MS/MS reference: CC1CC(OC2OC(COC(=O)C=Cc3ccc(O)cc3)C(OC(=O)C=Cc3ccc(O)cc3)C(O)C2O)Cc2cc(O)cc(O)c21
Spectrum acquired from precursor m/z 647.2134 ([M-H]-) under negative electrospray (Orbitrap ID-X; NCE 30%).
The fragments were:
abundant (> 30 %):
145.029; 163.040; 187.040; 175.076; 205.050; 265.071; 235.060
less abundant (5–30 %):
307.081; 161.061; 217.050; 229.050; 119.050; 411.107; 471.128; 247.061
low abundance (≤ 5 %):
177.055; 289.070; 393.096; 113.024; 191.071
